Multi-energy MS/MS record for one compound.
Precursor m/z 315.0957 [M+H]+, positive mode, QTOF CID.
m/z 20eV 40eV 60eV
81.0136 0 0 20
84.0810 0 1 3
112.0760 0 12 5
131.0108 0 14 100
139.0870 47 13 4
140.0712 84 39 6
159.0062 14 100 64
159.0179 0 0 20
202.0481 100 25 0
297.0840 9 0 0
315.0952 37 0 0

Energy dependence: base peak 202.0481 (C9H7F3NO+) at low CE -> 131.0108 (C6H2F3+) at high CE.
Composition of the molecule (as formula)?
C14H13F3N2O3
Structure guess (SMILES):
O=C(NCCN1C(=O)CCCC1=O)c1cc(F)c(F)c(F)c1
